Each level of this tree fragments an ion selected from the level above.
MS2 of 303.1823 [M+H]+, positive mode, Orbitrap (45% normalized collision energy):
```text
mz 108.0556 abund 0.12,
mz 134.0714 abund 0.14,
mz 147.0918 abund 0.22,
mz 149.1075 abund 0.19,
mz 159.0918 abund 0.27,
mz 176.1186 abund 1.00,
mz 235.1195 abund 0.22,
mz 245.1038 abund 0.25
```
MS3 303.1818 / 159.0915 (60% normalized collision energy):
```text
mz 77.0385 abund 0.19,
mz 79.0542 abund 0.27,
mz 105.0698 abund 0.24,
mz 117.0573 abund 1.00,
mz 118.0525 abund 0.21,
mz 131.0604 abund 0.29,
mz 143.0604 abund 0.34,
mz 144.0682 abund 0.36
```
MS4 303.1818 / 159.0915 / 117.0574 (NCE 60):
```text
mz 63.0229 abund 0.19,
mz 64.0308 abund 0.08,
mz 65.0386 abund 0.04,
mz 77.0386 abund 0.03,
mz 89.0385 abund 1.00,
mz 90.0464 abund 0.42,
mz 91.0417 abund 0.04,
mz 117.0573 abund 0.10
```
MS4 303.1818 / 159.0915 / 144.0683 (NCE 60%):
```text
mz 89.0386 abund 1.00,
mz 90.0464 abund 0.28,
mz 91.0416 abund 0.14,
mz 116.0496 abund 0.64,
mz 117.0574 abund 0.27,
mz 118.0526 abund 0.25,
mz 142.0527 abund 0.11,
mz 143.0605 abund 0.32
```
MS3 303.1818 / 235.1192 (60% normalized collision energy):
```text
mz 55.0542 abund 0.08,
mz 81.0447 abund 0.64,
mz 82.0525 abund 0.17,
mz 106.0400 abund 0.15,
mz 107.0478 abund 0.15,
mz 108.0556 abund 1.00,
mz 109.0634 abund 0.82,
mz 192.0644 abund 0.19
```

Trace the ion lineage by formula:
C16H23N4O2+, minus C6H12N2O2 gives C10H11N2+, minus C2H4N gives C8H7N+
C16H23N4O2+, minus C6H12N2O2 gives C10H11N2+, minus CH3 gives C9H8N2+
C16H23N4O2+, minus C5H8 gives C11H15N4O2+
FORMULA: C16H22N4O2
SMILES: C=CC(C)(C)c1[nH]cnc1C=C1NC(=O)C(C(C)C)NC1=O
NAME: Aurantiamine
REPORTED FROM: Penicillium neoechinulatum, Penicillium canescens, Penicillium aurantiogriseum
